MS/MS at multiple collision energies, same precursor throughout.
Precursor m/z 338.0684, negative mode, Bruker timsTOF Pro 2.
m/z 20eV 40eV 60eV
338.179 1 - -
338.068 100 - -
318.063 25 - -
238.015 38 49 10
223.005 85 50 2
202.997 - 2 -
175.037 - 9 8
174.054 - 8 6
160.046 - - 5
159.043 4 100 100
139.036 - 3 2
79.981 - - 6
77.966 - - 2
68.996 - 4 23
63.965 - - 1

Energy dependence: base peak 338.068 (C13H15F3NO4S-) at low CE -> 159.043 (C8H6F3-) at high CE.
1. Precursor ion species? [M-H]-
2. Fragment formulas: 318.063 C13H14F2NO4S-, 238.015 C8H7F3NO2S-, 223.005 C8H6F3O2S-, 159.043 C8H6F3-, 68.996 CF3-
3. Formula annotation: C13H16F3NO4S
4. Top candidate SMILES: CC(C)C(NS(=O)(=O)c1ccc(CC(F)(F)F)cc1)C(=O)O
